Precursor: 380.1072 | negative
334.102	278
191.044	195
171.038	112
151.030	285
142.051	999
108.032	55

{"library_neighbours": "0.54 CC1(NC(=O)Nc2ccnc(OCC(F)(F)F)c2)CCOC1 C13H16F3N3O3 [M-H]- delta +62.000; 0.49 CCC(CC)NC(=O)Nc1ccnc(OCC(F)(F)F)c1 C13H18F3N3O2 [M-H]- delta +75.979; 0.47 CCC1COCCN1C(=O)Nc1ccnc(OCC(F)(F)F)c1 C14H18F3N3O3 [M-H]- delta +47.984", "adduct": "[M+HCOO]-", "formula": "C13H16F3N3O4", "precursor_ion": "C14H17F3N3O6-", "fragments": "334.102 C13H15F3N3O4-, 191.044 C7H6F3N2O-, 142.051 C6H8NO3-", "groups": "alcohol, urea, pyridine, trifluoromethyl", "smiles": "c1ccc(NC(=O)NC2(CO)CCOC2)c(=O)n1CC(F)(F)F", "instrument": "Bruker timsTOF Pro 2", "collision_energy": "stepped 20/40/60 eV", "ccs": "243.3"}
